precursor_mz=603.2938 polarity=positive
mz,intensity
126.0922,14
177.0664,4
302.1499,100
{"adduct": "[2M+H]+", "formula": "C16H19N3O3", "precursor_ion": "C32H39N6O6+", "fragments": "302.1499 C16H20N3O3+; 177.0664 C9H9N2O2+; 126.0922 C7H12NO+", "smiles": "c1cc2c(cc1C(=O)OCCN1CCCCC1=O)ncn2C", "instrument": "Bruker timsTOF Pro 2", "collision_energy": "20 eV", "ccs": "240.8"}
